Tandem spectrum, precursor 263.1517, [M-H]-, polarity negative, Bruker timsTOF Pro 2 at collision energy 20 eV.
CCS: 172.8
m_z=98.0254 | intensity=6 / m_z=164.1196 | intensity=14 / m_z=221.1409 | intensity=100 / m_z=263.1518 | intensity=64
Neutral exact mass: 264.1586
Best-fit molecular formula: C13H20N4O2
Which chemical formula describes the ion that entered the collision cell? C13H19N4O2-
Fragment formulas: 221.1409 C11H17N4O-; 164.1196 C9H14N3-; 98.0254 C4H4NO2-
Rings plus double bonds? 6
Which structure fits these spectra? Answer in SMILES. CC(=O)NCC(=O)Nc1cc(C2CCCC2)nn1C
